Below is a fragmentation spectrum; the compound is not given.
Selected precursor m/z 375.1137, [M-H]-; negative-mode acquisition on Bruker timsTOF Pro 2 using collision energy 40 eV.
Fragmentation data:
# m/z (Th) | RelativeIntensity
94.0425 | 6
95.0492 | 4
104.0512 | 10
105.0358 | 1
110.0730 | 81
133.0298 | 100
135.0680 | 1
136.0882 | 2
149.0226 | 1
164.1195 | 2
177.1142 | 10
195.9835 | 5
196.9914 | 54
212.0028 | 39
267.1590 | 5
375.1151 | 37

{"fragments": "196.9914 C8H5O4S-; 133.0298 C8H5O2-; 110.0730 C5H8N3-", "formula": "C17H20N4O4S", "rdbe": "10", "groups": "lactone; sulfonamide; benzene ring", "smiles": "CC(C)c1nc2n(n1)CCCC2NS(=O)(=O)c1ccc2c(c1)C(=O)OC2"}
